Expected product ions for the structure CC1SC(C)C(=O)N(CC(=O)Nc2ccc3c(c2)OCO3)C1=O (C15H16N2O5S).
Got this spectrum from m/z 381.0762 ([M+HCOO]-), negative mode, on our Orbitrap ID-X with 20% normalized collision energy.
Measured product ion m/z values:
ProductMz|int %
219.041|9
224.039|3
301.083|60
335.071|100
